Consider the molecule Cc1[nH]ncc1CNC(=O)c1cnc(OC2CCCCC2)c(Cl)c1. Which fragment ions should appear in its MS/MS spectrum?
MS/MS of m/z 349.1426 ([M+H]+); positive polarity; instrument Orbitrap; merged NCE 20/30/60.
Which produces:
54.0337   3, 66.0337   4 [C4H4N+], 68.0493   7, 83.0603   19 [C4H7N2+], 95.0603   100 [C5H7N2+], 155.9847   13 [C6H3ClNO2+], 173.0115   11 [C6H6ClN2O2+], 185.0114   3 [C7H6ClN2O2+]
267.0644   77 [C11H12ClN4O2+], 349.1421   11 [C17H22ClN4O2+]
